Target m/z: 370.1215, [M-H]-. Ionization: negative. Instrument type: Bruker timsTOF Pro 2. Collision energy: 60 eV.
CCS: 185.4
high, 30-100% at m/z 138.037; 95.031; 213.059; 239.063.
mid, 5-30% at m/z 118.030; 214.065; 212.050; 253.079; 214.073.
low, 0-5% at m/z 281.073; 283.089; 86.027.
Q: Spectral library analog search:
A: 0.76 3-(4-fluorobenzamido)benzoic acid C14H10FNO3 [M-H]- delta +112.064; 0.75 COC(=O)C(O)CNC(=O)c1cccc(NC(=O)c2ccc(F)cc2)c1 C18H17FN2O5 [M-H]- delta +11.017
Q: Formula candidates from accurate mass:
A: C19H18FN3O4 (+1.7 ppm), C11H25N5O5S2 (-2.5 ppm), C15H23ClN5O2P (+2.7 ppm), C17H18ClN7O (+7.1 ppm); 95 CHNOPSFCl formulas within 10 ppm
Q: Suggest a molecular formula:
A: C19H18FN3O4
Q: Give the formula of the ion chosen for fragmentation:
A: C19H17FN3O4-
Q: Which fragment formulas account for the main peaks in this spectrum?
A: 253.079 C15H10FN2O-; 239.063 C14H8FN2O-; 214.073 C12H10N2O2-; 138.037 C7H5FNO-; 95.031 C6H4F-
Q: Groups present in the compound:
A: amide, benzene ring, morpholine, aryl fluoride
Q: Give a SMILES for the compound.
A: NC(=O)C1CN(C(=O)c2cccc(NC(=O)c3ccc(F)cc3)c2)CCO1
